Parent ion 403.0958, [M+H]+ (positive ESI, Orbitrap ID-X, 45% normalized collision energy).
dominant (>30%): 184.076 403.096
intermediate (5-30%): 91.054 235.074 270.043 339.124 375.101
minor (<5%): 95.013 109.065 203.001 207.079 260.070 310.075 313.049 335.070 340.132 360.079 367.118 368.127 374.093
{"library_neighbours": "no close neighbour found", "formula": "C22H15ClN4O2", "fragments": "375.101 C21H16ClN4O+; 374.093 C21H15ClN4O+; 339.124 C21H15N4O+; 335.070 C18H12ClN4O+; 91.054 C7H7+", "neutral_losses": "CO (carbon monoxide) to 375.101", "smiles": "Cc1cccc(-n2c(-c3ccco3)nc3c(cnn3-c3ccccc3Cl)c2=O)c1"}
